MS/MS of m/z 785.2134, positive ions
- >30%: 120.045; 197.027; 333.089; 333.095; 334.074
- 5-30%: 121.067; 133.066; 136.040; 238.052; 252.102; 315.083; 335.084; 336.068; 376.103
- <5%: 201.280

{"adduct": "[2M+H]+", "neutral_mass": "392.1042", "formula": "C18H20N2O6S", "smiles": "COc1ccc(CCNC(C)=O)cc1S(=O)(=O)Nc1cccc(C(=O)O)c1", "instrument": "Bruker timsTOF Pro 2", "collision_energy": "60 eV", "ccs": "262.5"}
